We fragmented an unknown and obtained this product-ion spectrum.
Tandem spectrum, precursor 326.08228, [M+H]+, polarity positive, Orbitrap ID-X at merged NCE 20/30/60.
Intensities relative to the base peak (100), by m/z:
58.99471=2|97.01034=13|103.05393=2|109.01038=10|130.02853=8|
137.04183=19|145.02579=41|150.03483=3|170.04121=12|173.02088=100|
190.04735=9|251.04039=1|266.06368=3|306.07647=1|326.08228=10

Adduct [M+H]+ -> M = 326.08228 - 1.0073 = 325.0750 Da
Even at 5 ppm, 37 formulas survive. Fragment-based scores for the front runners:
C16H14F3NOS +0.6 ppm, 98%
C11H12FN7O2S -2.2 ppm, 95%
C13H15F4NO2S -3.0 ppm, 95%
C16H14F3NOS is favoured by the fragmentation data (+0.6 ppm; RDBE 9).
Fragment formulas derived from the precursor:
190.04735 C8H7F3NO+, loss of C8H8S
173.02088 C8H4F3O+, loss of C8H11NS
170.04121 C8H6F2NO+, loss of C8H9FS
145.02579 C7H4F3+, loss of C9H11NOS
137.04183 C8H9S+, loss of C8H6F3NO
109.01038 C6H5S+, loss of C10H10F3NO
97.01034 C5H5S+, loss of C11H10F3NO
Fragment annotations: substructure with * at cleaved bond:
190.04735 *NC(=O)c1ccccc1C(F)(F)F
173.02088 *C(=O)c1ccccc1C(F)(F)F
145.02579 *c1ccccc1C(F)(F)F
137.04183 *CC1(c2cccs2)CC1
Everything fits O=C(NCC1(c2cccs2)CC1)c1ccccc1C(F)(F)F, a C16H14F3NOS molecule.
